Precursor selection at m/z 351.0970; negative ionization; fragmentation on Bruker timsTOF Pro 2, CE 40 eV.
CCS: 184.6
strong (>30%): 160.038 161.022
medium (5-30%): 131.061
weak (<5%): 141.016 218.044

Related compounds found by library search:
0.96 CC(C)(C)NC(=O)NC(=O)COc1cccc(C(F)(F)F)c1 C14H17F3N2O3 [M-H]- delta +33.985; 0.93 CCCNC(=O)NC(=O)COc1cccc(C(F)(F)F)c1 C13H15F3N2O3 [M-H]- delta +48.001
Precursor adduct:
[M-H]-
Possible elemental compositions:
C10H15F3N8OS (+0.3 ppm), C17H15F3N2O3 (+2.3 ppm), C10H23F2N2O5PS (+2.7 ppm), C19H22ClFOS (-6.0 ppm); 106 CHNOPSFCl formulas within 10 ppm
What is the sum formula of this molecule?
C17H15F3N2O3
Which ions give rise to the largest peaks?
218.044 C9H7F3NO2-; 161.022 C7H4F3O-; 131.061 C8H7N2-
Substructures:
amide; imide; urea; benzene ring; trifluoromethyl
Which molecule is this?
1-benzyl-3-{2-[3-(trifluoromethyl)phenoxy]acetyl}urea
Elucidated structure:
O=C(COc1cccc(C(F)(F)F)c1)NC(=O)NCc1ccccc1
